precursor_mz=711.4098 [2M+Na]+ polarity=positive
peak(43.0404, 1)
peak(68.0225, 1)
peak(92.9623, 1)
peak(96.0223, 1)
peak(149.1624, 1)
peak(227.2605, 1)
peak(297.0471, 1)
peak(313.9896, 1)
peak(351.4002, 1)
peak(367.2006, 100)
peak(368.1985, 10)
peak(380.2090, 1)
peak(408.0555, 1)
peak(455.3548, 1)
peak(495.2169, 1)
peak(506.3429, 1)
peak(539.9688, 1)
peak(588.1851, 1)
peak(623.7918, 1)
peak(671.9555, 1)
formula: C20H28N2O3
precursor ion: C40H56N4NaO6+
smiles: CC(C)(C)C1CCN(C(=O)c2ccc3c(c2)CCCC(=O)N3)CCO1
instrument: Bruker timsTOF Pro 2
collision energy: 60 eV
ccs: 276.4
